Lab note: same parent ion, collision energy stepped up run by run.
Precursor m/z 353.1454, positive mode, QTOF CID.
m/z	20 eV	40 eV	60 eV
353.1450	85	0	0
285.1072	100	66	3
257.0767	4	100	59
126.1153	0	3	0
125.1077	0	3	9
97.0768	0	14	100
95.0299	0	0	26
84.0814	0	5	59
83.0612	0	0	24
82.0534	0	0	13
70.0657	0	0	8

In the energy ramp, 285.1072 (C13H18FN2O2S+) starts as the base peak and 97.0768 (C5H9N2+) ends as it.
adduct: [M+H]+
fragments: 285.1072 C13H18FN2O2S+, 257.0767 C11H14FN2O2S+, 97.0768 C5H9N2+, 95.0299 C6H4F+, 84.0814 C5H10N+, 83.0612 C4H7N2+, 82.0534 C4H6N2+
formula: C16H21FN4O2S
smiles: O=S(=O)(c1ccc(F)cc1)N1CCN(CCCn2ccnc2)CC1
